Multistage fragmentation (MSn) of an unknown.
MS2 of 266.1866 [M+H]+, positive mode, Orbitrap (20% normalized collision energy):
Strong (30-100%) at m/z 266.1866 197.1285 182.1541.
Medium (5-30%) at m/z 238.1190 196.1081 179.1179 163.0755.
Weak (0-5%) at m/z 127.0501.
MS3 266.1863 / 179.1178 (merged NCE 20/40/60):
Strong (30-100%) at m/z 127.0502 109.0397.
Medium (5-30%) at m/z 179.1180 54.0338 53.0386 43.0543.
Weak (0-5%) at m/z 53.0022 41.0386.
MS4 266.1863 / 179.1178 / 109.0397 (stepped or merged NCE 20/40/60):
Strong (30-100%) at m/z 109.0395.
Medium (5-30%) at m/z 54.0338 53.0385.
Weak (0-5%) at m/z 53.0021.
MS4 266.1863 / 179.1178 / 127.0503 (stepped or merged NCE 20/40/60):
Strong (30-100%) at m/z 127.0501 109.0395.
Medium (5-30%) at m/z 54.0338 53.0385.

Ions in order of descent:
C14H24N3O2+, minus C4H9NO gives C10H15N2O+, minus C5H10 gives C5H5N2O+
- what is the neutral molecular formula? C14H23N3O2
- Top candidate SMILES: CCC(CC)n1nc(C(=O)N2CC(C)(O)C2)cc1C
